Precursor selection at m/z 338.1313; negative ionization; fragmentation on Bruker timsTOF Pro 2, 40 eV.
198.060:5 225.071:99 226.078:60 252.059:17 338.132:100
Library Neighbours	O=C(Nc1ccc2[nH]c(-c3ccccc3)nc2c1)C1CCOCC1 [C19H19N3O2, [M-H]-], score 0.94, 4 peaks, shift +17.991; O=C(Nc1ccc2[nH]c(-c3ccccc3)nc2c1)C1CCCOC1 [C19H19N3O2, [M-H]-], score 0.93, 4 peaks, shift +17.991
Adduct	[M-H]-
Formula	C19H18FN3O2
Smiles	O=C(Nc1ccc(-c2nc3cc(F)ccc3[nH]2)cc1)C1CCOCC1
